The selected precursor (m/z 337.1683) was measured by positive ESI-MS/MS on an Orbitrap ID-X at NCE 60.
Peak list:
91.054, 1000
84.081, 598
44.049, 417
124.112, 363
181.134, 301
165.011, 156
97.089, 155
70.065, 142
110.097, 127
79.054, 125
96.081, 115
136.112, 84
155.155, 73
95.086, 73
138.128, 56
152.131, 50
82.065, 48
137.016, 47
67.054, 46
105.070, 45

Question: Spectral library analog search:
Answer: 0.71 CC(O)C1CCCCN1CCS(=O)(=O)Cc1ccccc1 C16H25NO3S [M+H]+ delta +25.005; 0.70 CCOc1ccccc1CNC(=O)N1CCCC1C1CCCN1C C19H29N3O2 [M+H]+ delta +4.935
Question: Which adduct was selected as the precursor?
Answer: [M+H]+
Question: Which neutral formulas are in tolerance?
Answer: C18H25ClN2O2 (+1.7 ppm), C9H21FN10OS (+1.7 ppm), C10H23F3N4O5 (-3.1 ppm), C16H30ClO3P (-3.2 ppm), C16H21F5N2 (-4.4 ppm); 21 CHNOPSFCl formulas within 5 ppm
Question: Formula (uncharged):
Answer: C18H25ClN2O2
Question: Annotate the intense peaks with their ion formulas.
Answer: 181.134 C10H17N2O+, 165.011 C9H6ClO+, 124.112 C8H14N+, 97.089 C6H11N+, 91.054 C7H7+, 84.081 C5H10N+, 70.065 C4H8N+, 44.049 C2H6N+
Question: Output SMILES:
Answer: CN1CCCC1C1CCCN1C(=O)CC(O)c1ccc(Cl)cc1
